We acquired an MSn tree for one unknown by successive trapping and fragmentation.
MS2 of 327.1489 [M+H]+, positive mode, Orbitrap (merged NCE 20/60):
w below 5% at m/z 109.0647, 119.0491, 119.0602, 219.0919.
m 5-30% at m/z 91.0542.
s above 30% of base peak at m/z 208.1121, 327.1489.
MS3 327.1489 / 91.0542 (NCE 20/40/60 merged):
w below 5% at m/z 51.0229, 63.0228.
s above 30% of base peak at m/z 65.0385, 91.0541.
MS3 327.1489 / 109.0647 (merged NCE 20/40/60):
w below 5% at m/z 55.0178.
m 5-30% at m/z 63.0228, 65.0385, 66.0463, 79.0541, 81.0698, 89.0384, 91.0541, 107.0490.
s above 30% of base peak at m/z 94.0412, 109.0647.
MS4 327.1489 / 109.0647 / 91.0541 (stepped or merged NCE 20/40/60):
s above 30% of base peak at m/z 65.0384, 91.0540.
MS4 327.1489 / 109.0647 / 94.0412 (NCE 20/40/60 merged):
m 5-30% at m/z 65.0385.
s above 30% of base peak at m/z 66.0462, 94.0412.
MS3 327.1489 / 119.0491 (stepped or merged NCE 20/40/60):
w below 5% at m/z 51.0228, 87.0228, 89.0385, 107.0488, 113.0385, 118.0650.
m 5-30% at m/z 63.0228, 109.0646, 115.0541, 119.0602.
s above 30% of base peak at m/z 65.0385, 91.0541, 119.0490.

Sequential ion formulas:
C22H19N2O+, minus C15H12N2O gives C7H7+
FORMULA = C22H18N2O
NAME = 2-(2-methylphenyl)-3-(3-methylphenyl)-4(3H)-quinazolinone
SMILES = Cc1cccc(-n2c(-c3ccccc3C)nc3ccccc3c2=O)c1
